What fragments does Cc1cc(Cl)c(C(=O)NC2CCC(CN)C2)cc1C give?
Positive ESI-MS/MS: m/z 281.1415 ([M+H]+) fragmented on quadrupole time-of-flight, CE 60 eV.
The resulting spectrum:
strong (>30%): 77.0397 [C6H5+] 103.0552 [C8H7+] 104.0625 [C8H8+] 139.0317 [C8H8Cl+] 167.0277 [C9H8ClO+]
medium (5-30%): 79.0551 [C6H7+] 81.0711 [C6H9+] 98.0974 [C6H12N+] 102.0475 [C8H6+] 105.0706 [C8H9+] 141.0471 [C8H10Cl+]
weak (<5%): 91.0551 [C7H7+] 125.0164 [C7H6Cl+] 137.0159 [C8H6Cl+]
CCS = 173.7
